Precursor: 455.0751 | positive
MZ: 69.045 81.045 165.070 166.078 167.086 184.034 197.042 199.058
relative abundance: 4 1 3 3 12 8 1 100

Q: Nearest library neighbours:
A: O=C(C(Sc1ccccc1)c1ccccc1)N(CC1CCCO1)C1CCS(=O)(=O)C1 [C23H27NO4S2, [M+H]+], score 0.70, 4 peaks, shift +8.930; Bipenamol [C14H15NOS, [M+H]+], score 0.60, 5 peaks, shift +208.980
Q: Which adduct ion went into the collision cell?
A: [M+H]+
Q: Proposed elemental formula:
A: C24H20Cl2N2OS
Q: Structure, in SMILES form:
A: Clc1ccc(C(Cn2ccnc2)OCc2ccc(Sc3ccccc3)cc2)c(Cl)c1
Q: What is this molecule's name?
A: Fenticonazole
Q: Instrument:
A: Orbitrap ID-X
Q: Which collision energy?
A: 60% (normalized)
